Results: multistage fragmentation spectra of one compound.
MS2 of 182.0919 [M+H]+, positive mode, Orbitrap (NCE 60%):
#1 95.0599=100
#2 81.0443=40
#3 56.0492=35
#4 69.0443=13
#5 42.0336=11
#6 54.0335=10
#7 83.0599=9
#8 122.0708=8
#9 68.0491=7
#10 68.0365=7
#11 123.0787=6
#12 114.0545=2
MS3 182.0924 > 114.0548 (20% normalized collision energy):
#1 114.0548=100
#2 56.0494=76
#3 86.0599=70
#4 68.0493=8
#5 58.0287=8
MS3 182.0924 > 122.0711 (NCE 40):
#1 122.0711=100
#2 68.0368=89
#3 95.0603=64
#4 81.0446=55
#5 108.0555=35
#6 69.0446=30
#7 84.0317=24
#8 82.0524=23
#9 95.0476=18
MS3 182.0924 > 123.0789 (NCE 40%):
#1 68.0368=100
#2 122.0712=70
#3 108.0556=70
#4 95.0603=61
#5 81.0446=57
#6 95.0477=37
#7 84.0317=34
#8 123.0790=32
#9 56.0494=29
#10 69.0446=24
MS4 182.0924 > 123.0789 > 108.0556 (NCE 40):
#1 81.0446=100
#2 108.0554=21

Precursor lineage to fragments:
C8H12N3O2+ -(C3H4N2)-> C5H8NO2+
C8H12N3O2+ -(C2H4O2)-> C6H8N3+
C8H12N3O2+ -(C2H3O2)-> C6H9N3+ -(CH3)-> C5H6N3+
FORMULA	C8H11N3O2
SMILES	O=C(O)CN1CCn2ccnc2C1
